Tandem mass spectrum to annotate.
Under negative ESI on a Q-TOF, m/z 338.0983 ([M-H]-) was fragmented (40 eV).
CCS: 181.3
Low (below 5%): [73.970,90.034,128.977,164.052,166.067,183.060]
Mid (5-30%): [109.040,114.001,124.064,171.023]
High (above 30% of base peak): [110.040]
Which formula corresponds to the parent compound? C15H18FN3O3S
Notes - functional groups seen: amide, benzene ring, aryl fluoride
2D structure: CC(C)c1noc(CS(=O)C(C)C(=O)Nc2cccc(F)c2)n1
